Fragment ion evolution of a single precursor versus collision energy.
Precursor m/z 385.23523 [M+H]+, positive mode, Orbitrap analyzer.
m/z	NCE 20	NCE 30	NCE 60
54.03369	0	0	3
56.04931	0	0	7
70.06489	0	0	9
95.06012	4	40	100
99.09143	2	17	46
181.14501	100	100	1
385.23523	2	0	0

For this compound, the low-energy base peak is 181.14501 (C9H17N4+) and the high-energy base peak is 95.06012 (C5H7N2+).
Based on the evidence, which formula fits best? C20H28N6O2
SMILES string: C(c1nccn1C)N1CCN(C(=O)Nc2ccc(NC(=O)C(C)C)cc2)CC1
